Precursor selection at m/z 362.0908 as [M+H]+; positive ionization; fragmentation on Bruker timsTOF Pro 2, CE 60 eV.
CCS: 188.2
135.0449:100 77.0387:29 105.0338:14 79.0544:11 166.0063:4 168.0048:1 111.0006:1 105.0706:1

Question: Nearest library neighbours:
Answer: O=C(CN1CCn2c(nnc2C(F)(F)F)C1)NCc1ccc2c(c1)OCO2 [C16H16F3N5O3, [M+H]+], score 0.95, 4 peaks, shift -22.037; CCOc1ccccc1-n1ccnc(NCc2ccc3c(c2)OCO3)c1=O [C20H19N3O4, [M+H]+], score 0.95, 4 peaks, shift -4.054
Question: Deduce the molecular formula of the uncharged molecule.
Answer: C17H16ClN3O4
Question: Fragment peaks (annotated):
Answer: 166.0063 C8H5ClNO+, 135.0449 C8H7O2+, 105.0338 C7H5O+, 79.0544 C6H7+, 77.0387 C6H5+
Question: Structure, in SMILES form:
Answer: NC(=O)c1cc(Cl)ccc1NCC(=O)NCc1ccc2c(c1)OCO2
